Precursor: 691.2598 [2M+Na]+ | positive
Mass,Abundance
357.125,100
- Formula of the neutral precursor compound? C17H22N2O3S
- MS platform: Bruker timsTOF Pro 2
- Energy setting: 40 eV
- Collision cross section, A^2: 263.4
